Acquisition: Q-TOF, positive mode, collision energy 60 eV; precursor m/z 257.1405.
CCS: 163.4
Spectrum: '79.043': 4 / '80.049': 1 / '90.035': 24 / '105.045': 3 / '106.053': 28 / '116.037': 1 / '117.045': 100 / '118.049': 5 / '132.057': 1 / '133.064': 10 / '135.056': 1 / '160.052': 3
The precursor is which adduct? [M+H]+. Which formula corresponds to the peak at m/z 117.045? C7H5N2+. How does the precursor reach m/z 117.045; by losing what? C7H12N2O. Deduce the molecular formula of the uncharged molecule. C14H16N4O. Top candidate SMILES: CCC(C#N)(CC)C(=O)Nc1cc2cc[nH]c2cn1. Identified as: 2-cyano-2-ethyl-N-{1H-pyrrolo[2,3-c]pyridin-5-yl}butanamide.
